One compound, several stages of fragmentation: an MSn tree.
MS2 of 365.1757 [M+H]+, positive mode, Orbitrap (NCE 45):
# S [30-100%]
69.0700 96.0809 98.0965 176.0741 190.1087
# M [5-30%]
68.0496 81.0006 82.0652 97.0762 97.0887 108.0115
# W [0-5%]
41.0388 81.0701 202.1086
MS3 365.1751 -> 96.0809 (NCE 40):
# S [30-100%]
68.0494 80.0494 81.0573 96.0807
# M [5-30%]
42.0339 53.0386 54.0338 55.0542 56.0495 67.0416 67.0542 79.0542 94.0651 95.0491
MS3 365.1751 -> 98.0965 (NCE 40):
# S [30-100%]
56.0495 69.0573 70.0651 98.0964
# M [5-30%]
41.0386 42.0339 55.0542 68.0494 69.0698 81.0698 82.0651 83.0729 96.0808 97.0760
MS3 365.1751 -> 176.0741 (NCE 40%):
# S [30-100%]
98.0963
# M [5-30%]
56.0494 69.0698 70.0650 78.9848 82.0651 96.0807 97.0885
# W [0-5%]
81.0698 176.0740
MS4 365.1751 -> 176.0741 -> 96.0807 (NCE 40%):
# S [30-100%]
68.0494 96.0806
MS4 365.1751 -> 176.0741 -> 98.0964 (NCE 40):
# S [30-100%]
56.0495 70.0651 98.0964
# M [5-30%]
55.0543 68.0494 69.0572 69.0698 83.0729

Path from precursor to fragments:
C16H25N6O2S+ -(C10H15N5O2S)-> C6H10N+
C16H25N6O2S+ -(C10H13N5O2S)-> C6H12N+
C16H25N6O2S+ -(C9H11N5)-> C7H14NO2S+ -(CH4O2S)-> C6H10N+
C16H25N6O2S+ -(C9H11N5)-> C7H14NO2S+ -(CH2O2S)-> C6H12N+
1. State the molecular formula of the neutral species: C16H24N6O2S
2. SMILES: Cc1cc(C)n(-c2ccnc(NC3CCN(S(C)(=O)=O)CC3C)n2)n1
